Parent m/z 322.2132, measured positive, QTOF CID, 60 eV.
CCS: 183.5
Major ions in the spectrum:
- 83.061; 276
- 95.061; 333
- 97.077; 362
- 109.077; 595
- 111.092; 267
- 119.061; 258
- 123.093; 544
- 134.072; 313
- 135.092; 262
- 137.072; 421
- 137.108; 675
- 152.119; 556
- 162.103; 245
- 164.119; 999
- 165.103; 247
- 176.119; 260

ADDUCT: [M+H]+
FORMULA: C17H27N3O3
SMILES: CCn1ccnc1C1OCCC1NC(=O)COC1CCCCC1
